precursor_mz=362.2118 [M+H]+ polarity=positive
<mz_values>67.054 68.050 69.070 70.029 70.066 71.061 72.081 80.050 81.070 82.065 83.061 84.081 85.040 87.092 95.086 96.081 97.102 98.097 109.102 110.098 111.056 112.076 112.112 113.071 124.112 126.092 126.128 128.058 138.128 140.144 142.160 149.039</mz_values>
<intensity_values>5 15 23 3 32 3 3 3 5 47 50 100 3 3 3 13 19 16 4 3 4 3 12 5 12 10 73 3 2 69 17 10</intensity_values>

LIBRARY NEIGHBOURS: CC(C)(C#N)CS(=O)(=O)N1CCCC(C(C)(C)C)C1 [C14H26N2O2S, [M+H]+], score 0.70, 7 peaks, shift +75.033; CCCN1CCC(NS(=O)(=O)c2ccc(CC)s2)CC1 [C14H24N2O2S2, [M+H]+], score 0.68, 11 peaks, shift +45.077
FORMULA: C16H31N3O4S
FRAGMENTS: 140.144 C9H18N+, 126.128 C8H16N+, 84.081 C5H10N+, 83.061 C4H7N2+, 82.065 C5H8N+
DIAGNOSTIC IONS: 84.081 = tetrahydropyridinium (piperidine type)
SMILES: O(CC)C(=O)N1CCN(S(=O)(=O)N2CCC(C(C)(C)C)CC2)CC1
INSTRUMENT: Bruker timsTOF Pro 2
COLLISION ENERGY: 60 eV
CCS: 183.9
